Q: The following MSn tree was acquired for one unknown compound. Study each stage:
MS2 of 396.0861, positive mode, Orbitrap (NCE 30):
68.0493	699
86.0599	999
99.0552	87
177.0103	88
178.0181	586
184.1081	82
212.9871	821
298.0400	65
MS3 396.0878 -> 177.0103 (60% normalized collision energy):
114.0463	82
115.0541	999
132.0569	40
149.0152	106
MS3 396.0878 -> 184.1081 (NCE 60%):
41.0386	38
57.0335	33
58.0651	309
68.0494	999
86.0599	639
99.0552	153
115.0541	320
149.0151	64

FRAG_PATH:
C18H20Cl2N3O3+ -(C8H14ClN3O2)-> C10H6ClO+
C18H20Cl2N3O3+ -(C10H6Cl2O)-> C8H14N3O2+
Selected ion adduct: [M+H]+. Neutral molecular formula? C18H19Cl2N3O3. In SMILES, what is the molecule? c1(C2CC2C(=O)N2CC(O)CC2c2nnc(CC)o2)ccc(Cl)cc1Cl. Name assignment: (3R,5R)-1-[2-(2,4-dichlorophenyl)cyclopropanecarbonyl]-5-(5-ethyl-1,3,4-oxadiazol-2-yl)pyrrolidin-3-ol.
